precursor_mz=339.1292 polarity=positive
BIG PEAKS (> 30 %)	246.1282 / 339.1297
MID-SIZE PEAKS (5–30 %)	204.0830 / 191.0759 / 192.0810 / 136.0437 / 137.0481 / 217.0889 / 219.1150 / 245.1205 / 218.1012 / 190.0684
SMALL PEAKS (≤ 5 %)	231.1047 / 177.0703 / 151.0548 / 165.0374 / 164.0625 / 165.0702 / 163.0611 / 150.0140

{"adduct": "[M+H]+", "neutral_mass": "338.1213", "candidate_formulas": "C15H16F6N2 (+0.5 ppm), C14H26O5S2 (-0.7 ppm), C15H19FN4O2S (+1.9 ppm), C13H21F2N2O4P (+3.6 ppm), C12H23N2O7P (-7.0 ppm); 73 CHNOPSFCl formulas within 10 ppm", "formula": "C15H19FN4O2S", "fragments": "245.1205 C13H14FN4+, 231.1047 C12H12FN4+, 217.0889 C11H10FN4+", "groups": "aniline nitrogen, sulfonamide, benzene ring, aryl fluoride", "smiles": "CCS(=O)(=O)Nc1cc(-c2nnc3n2CCCCC3)ccc1F", "instrument": "Bruker timsTOF Pro 2", "collision_energy": "20/40/60 eV combined", "ccs": "177.2"}
